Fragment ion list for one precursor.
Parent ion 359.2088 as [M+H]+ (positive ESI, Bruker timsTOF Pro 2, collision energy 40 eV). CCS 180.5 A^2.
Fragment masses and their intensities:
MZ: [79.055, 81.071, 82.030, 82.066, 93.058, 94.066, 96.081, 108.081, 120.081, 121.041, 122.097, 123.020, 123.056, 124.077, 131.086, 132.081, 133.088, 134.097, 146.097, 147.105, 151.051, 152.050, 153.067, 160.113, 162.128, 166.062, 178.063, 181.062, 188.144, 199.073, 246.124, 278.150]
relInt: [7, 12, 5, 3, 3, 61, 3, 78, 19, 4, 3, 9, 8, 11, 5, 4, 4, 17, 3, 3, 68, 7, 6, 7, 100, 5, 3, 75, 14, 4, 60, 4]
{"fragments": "181.062 C8H9N2O3+, 162.128 C11H16N+, 151.051 C7H7N2O2+, 108.081 C7H10N+, 94.066 C6H8N+", "formula": "C19H26N4O3", "smiles": "COCCn1nc(C(=O)N2CCCCCC2c2cccn2C)ccc1=O"}
